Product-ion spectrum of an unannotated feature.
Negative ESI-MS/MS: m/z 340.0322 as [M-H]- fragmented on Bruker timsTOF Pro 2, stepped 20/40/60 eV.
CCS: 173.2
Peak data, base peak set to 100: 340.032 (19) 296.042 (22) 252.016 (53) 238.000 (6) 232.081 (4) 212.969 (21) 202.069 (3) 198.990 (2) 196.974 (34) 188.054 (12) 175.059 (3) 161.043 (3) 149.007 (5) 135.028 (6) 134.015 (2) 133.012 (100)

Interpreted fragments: 296.042 C13H14NO3S2-; 252.016 C11H10NO2S2-; 238.000 C10H8NO2S2-; 196.974 C8H5O2S2-; 135.028 C8H7S-; 133.012 C8H5S-. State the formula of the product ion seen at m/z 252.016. C11H10NO2S2-. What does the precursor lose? CO2 (carbon dioxide) to 296.042. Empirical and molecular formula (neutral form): C14H15NO5S2. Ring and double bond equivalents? 8. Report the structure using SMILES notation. CC1OCCN(S(=O)(=O)c2csc3ccccc23)C1C(=O)O.
